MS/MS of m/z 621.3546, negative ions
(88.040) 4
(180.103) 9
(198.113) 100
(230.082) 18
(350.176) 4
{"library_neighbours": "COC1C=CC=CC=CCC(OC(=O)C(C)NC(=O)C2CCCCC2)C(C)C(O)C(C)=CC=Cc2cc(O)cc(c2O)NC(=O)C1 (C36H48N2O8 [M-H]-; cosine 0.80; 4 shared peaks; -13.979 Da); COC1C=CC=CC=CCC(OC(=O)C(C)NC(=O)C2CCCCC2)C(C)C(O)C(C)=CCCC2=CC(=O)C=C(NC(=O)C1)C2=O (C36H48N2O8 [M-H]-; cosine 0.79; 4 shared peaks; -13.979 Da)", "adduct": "[M-H]-", "formula": "C36H50N2O7", "class": "Phenylpropanoids and polyketides > Macrolactams", "np_class": "Polyketides > Macrolides", "name": "Trienomycin A", "smiles": "COC1C=CC=CC=CCC(OC(=O)C(C)NC(=O)C2CCCCC2)C(C)C(O)C(C)=CCCc2cc(O)cc(c2)NC(=O)C1", "reported_from": "Streptomyces seoulensis", "instrument": "Orbitrap ID-X", "collision_energy": "NCE 30"}
